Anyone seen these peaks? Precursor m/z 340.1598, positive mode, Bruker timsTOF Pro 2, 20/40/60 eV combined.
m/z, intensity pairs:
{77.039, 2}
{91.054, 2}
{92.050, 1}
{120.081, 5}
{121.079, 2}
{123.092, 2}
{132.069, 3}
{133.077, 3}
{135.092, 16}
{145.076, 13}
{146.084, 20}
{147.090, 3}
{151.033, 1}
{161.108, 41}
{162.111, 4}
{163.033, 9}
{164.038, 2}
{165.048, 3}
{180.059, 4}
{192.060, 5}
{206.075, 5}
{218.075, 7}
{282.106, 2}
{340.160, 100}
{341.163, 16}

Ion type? [M+H]+
Based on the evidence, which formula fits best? C18H21N5S
Substructures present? aniline nitrogen; piperidine; thiophene; pyrimidine
Structure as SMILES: Cc1nccc(C2CCCN(c3nc(C)nc4scc(C)c34)C2)n1
